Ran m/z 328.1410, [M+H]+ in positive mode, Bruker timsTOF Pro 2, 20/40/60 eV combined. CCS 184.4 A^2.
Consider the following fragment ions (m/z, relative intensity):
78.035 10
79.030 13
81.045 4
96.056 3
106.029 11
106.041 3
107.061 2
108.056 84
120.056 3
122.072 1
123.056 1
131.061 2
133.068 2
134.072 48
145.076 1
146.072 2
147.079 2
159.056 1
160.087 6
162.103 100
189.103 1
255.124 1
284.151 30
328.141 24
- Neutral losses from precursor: CO2 (carbon dioxide) to 284.151
- What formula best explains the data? C16H17N5O3
- Write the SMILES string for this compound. c1(N2CCC(NC(=O)c3ccc(C(=O)O)nc3)CC2)ncccn1
- Identify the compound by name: 5-{[1-(pyrimidin-2-yl)piperidin-4-yl]carbamoyl}pyridine-2-carboxylic acid
